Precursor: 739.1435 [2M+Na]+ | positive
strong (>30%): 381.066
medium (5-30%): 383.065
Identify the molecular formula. C13H18N4O4S2. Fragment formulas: 381.066 C13H18N4NaO4S2+. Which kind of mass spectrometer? Bruker timsTOF Pro 2. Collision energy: 20 eV. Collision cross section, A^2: 241.7.
